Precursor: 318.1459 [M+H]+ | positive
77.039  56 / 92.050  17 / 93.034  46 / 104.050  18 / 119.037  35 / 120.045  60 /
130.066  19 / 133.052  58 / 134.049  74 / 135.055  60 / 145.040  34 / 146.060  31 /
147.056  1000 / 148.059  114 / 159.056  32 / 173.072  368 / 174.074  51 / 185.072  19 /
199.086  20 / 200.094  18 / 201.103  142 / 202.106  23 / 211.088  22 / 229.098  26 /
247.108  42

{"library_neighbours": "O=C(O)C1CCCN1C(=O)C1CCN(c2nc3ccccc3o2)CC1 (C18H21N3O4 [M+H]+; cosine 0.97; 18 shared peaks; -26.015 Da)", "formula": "C16H19N3O4", "fragments": "201.103 C12H13N2O+, 173.072 C10H9N2O+, 147.056 C8H7N2O+, 134.049 C7H6N2O+, 120.045 C7H6NO+", "smiles": "CC(OC(=O)C1CCN(c2nc3ccccc3o2)CC1)C(N)=O", "name": "1-carbamoylethyl 1-(1,3-benzoxazol-2-yl)piperidine-4-carboxylate", "instrument": "Bruker timsTOF Pro 2", "collision_energy": "60 eV", "ccs": "166.1"}
